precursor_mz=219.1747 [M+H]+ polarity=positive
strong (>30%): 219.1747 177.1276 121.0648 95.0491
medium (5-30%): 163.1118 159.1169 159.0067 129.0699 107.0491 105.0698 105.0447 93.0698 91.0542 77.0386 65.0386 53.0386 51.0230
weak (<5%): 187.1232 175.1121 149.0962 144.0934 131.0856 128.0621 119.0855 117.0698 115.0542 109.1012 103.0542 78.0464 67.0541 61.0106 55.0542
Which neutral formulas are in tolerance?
C15H22O (+1.6 ppm), C12H23FO2 (-3.6 ppm)
Identify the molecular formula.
C15H22O
Formula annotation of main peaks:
177.1276 C12H17O+, 163.1118 C11H15O+, 159.1169 C12H15+, 121.0648 C8H9O+, 95.0491 C6H7O+, 91.0542 C7H7+, 77.0386 C6H5+, 51.0230 C4H3+
DBE:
5
Is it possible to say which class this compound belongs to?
Lipids and lipid-like molecules > Prenol lipids > Sesquiterpenoids
Assign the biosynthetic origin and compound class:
Terpenoids > Sesquiterpenoids > Aristolane sesquiterpenoids
Elucidated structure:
CC1CCCC2=CC(=O)C3C(C3(C)C)C21C
Compound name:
Aristolone
Instrument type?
Orbitrap ID-X, MSn scans merged into one pseudo-MS2
Which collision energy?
NCE 20/30/40/60 merged
